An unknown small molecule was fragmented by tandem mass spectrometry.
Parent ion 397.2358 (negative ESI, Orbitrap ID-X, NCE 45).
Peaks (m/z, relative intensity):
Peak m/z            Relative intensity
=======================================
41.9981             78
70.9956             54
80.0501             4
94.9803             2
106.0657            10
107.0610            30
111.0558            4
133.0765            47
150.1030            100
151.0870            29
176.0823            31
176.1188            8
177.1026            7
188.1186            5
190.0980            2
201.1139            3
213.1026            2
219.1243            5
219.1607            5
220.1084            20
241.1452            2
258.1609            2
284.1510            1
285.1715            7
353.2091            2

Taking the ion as [M-H]-, the neutral mass is 397.2358 + 1.0073 = 398.2431 Da.
Within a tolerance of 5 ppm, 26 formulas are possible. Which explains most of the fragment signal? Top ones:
C21H30N6O2 +0.1 ppm, 88%
C12H32FN10O2P -0.1 ppm, 73%
C18H31FN6O3 -2.7 ppm, 87%
C19H35N4O3P -4.0 ppm, 86%
C20H35ClN4O2 -4.5 ppm, 84%
Fragment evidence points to C21H30N6O2; deviation +0.1 ppm, 10 rings plus double bonds.
Which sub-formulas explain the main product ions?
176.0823 C9H10N3O-, loss of C12H19N3O
150.1030 C8H12N3-, loss of C13H17N3O2
133.0765 C8H9N2-, loss of C13H20N4O2
107.0610 C6H7N2-, loss of C15H22N4O2
41.9981 CNO-, loss of C20H29N5O; cyanate
Assigned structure Cc1cc(N2CCN(C(=O)c3n[nH]c4c3CC(C)OC4C)CC2)nc(C(C)C)n1; molecular formula C21H30N6O2.
